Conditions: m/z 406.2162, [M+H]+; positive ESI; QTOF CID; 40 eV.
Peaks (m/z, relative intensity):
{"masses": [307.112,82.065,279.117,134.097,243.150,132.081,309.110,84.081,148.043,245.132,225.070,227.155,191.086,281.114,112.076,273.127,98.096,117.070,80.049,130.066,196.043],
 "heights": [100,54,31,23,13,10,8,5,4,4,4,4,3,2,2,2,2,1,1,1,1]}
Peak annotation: 307.112 C15H19N2O3S+; 279.117 C14H19N2O2S+; 243.150 C15H19N2O+; 148.043 C5H10NO2S+; 134.097 C9H12N+; 132.081 C9H10N+; 84.081 C5H10N+; 82.065 C5H8N+
Diagnostic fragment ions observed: 84.081 = tetrahydropyridinium (piperidine type)
Top-ranked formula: C21H31N3O3S
What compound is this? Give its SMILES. CC1CCN(S(=O)(=O)N2CCC(C(=O)N3CCc4ccccc4C3)CC2)CC1
